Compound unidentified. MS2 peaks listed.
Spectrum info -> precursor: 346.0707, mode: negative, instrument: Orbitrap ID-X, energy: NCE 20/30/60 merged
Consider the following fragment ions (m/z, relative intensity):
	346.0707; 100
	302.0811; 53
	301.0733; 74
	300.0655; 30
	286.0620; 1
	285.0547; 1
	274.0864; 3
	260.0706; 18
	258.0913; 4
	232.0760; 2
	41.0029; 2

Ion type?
[M-H]-
m/z 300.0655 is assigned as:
C19H10NO3-
List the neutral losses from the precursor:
CO2 (carbon dioxide) to 302.0811; CH2O2 (formic acid (or H2O + CO)) to 300.0655
Assigned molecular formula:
C20H13NO5
Determine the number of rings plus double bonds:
15
Structure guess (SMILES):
Nc1ccc2c(c1)C1(OC2=O)c2ccc(O)cc2Oc2cc(O)ccc21
Annotated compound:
6-Aminofluorescein
